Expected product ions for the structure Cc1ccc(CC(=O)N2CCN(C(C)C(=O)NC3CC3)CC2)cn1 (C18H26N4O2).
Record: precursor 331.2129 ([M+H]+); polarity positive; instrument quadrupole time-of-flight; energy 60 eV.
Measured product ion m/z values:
mz	Relative intensity
70.0656	3
77.0389	12
79.0544	9
84.0683	3
84.0813	10
92.0500	3
98.0843	6
106.0654	89
107.0728	43
113.1076	25
132.0814	5
134.0605	100
159.0918	2
163.0879	3
177.1034	2
203.1183	7
